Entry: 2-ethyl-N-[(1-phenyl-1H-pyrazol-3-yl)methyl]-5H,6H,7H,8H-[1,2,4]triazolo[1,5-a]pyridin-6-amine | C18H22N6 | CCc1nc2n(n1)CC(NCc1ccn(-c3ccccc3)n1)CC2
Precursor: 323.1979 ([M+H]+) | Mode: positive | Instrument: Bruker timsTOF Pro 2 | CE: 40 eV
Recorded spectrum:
157.077:999[C10H9N2+] 130.066:89 117.058:67 116.050:34 150.103:24[C8H12N3+]
Ion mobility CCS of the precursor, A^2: 177.8
